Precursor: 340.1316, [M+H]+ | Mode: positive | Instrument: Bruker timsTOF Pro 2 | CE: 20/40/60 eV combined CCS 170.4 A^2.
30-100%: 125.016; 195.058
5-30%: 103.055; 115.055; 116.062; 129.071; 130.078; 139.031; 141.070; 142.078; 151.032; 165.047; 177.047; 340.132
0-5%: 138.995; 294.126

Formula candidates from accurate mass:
C16H22FN3S2 (+1.2 ppm), C17H22ClNO4 (+1.7 ppm), C11H14F5N7 (+3.7 ppm), C11H22F4NO4P (+6.1 ppm), C15H21ClF3NO2 (+8.9 ppm); 58 CHNOPSFCl formulas within 10 ppm
MolecularFormula:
C17H22ClNO4
MS2 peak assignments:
195.058 C11H12ClO+, 151.032 C9H8Cl+, 125.016 C7H6Cl+
What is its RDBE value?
7
Translate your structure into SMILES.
CCCC(NC(=O)C1(c2ccccc2Cl)CCOCC1)C(=O)O
Which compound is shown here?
2-{[4-(2-chlorophenyl)oxan-4-yl]formamido}pentanoic acid
